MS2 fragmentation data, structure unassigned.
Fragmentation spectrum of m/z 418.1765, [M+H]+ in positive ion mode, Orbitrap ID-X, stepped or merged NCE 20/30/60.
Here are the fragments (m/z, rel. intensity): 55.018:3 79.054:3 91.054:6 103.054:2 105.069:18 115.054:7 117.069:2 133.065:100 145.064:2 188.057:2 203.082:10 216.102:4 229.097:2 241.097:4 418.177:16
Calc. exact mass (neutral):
417.1689
What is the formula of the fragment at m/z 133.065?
C9H9O+
What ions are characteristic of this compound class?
91.054 = benzyl/tropylium
What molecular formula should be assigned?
C24H23N3O4
What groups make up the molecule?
amide; methoxy; benzene ring
Any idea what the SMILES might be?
COc1ccccc1-c1ccc(=O)n(C2CN(C(=O)C3OCCc4ccccc43)C2)n1
